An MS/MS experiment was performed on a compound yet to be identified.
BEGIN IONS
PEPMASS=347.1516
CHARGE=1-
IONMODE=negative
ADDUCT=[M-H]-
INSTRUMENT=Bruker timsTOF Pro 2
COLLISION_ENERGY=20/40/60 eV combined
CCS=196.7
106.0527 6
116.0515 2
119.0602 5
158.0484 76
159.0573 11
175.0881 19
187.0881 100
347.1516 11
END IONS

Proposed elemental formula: C20H20N4O2
Suggested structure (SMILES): O=C(Nc1ccc(NCc2noc(Cc3ccccc3)n2)cc1)C1CC1
Chemical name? N-(4-{[(5-benzyl-1,2,4-oxadiazol-3-yl)methyl]amino}phenyl)cyclopropanecarboxamide
